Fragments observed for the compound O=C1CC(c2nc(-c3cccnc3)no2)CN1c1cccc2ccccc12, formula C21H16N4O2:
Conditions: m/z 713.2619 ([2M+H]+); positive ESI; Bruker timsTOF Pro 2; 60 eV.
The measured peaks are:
120.0559 395 (C6H6N3+)
156.0813 188 (C11H10N+)
174.0665 82 (C9H8N3O+)
178.1230 22
202.0593 31 (C10H8N3O2+)
202.0647 23
208.0763 26 (C14H10NO+)
210.0911 111 (C14H12NO+)
357.1349 999 (C21H17N4O2+)
CCS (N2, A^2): 250.2
